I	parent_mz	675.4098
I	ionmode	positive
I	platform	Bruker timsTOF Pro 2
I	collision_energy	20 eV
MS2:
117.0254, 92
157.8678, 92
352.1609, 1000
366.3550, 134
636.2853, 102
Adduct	[2M+Na]+
Formula	C19H26N4O
